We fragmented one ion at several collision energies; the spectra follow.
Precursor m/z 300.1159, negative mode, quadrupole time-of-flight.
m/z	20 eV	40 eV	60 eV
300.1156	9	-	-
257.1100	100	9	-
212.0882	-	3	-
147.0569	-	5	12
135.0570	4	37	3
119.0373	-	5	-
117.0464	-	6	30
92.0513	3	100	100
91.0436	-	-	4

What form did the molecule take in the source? [M-H]-. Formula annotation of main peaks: 257.1100 C15H14FN2O-, 147.0569 C8H7N2O-. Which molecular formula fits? C16H16FN3O2. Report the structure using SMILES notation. NC(=O)Nc1ccc(C(=O)NCCc2ccc(F)cc2)cc1.
